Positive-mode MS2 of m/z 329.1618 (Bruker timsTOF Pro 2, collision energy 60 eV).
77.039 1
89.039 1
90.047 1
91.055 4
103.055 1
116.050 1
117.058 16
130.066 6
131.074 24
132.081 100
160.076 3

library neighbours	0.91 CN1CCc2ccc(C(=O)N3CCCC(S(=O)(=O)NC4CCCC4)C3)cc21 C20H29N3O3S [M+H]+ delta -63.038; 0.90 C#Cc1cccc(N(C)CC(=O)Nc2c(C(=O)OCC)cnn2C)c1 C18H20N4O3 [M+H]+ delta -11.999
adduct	[M+H]+
neutral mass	328.1535
candidate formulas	C11H26Cl2N6O (0.0 ppm), C14H21FN4O4 (-0.5 ppm), C9H22ClFN8O2 (+2.1 ppm), C17H20N4O3 (+3.0 ppm); 42 CHNOPSFCl formulas within 10 ppm
formula	C17H20N4O3
fragments	132.081 C9H10N+; 131.074 C9H9N+; 117.058 C8H7N+
smiles	Cc1noc(C2CC(O)CN2C(=O)c2ccc3c(c2)N(C)CC3)n1
